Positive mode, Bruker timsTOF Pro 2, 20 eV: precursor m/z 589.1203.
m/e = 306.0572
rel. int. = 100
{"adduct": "[2M+Na]+", "neutral_mass": "283.0667", "formula": "C16H13NO2S"}
